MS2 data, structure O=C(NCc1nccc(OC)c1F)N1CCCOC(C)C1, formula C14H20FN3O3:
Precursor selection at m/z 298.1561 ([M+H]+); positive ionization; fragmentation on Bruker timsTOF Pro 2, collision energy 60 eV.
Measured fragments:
m/z;Intensität
78.0343;337
80.0137;66
83.0296;156
92.0501;66
106.0291;233
110.0405;111
112.0560;78
140.0509;999
